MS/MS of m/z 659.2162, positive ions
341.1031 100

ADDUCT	[2M+Na]+
FORMULA	C15H15FN4O3
PRECURSOR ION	C30H30F2N8NaO6+
INSTRUMENT	Bruker timsTOF Pro 2
COLLISION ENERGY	20 eV
CCS	248.3
